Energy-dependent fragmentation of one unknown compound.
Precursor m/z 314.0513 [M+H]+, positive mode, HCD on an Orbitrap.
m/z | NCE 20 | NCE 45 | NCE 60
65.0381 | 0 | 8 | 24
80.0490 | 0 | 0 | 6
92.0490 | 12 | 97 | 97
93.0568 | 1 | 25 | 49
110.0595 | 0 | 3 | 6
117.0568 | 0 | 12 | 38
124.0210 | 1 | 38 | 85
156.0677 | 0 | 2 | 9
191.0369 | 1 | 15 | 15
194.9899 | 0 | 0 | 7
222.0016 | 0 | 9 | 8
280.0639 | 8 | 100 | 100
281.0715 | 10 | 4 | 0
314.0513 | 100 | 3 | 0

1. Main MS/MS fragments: 191.0369 C10H8ClN2+; 124.0210 C6H6NS+; 93.0568 C6H7N+; 92.0490 C6H6N+
2. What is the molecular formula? C16H12ClN3S
3. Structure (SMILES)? Clc1ccc(-c2ccc(SCc3cccnc3)nn2)cc1
